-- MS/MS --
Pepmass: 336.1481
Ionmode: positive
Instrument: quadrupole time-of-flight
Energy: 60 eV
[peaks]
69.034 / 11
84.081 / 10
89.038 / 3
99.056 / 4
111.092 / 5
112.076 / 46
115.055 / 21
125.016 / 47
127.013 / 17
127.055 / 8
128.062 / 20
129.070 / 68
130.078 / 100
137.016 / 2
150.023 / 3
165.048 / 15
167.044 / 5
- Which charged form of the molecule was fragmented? [M+H]+
- What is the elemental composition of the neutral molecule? C17H22ClN3O2
- What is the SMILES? c1(Cl)cccc(C2CCCN2C(=O)NCCN2CCCC2=O)c1
